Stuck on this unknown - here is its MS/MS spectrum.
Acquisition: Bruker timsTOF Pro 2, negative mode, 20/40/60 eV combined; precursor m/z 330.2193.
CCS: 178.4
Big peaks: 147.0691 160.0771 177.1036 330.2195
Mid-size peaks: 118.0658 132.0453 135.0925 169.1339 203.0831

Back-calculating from [M-H]-, 330.2193 + 1.0073 yields a neutral mass of 331.2266 Da.
10 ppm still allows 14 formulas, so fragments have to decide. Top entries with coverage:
C19H29N3O2 +1.8 ppm, 100%
C14H30ClN7 +4.4 ppm, 94%
C12H26FN9O +6.5 ppm, 68%
C15H25N9 +9.9 ppm, 86%
Fragment-based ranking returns C19H29N3O2; error = +1.8 ppm, RDBE = 7.
Subformula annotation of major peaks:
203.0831 C11H11N2O2-, loss of C8H17N
177.1036 C10H13N2O-, loss of C9H15NO
169.1339 C9H17N2O-, loss of C10H11NO
160.0771 C10H10NO-, loss of C9H18N2O
147.0691 C9H9NO-, loss of C10H19N2O
135.0925 C8H11N2-, loss of C11H17NO2
118.0658 C8H8N-, loss of C11H20N2O2
It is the C19H29N3O2 compound drawn as C(C)(=O)Nc1ccc(CCNC(=O)NC2CC(C)CC(C)C2)cc1.
